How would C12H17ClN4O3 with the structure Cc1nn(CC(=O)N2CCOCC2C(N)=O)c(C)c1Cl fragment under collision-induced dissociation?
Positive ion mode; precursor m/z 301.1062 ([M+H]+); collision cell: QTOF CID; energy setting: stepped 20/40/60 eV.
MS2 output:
large (over 30%): 143.0379, 256.0857
medium (5 to 30%): 284.0812, 301.1075
small (up to 5%): 80.0501, 86.0608, 98.0606, 102.0110, 116.0267
